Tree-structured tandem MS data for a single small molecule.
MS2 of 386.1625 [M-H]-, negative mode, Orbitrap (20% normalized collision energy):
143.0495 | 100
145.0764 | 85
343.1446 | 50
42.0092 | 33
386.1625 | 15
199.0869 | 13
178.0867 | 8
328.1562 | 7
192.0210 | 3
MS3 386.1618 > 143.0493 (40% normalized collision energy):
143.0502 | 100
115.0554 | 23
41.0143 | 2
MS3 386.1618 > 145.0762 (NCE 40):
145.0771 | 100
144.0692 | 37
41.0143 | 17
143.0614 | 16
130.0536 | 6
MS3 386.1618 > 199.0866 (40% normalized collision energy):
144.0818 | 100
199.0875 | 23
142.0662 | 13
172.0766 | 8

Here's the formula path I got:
C22H20N5O2- -(C12H13N5O)-> C10H7O-
Molecular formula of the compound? C22H21N5O2. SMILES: Cc1ccc(-n2nnnc2CNC(=O)COc2ccc3ccccc3c2)cc1C.
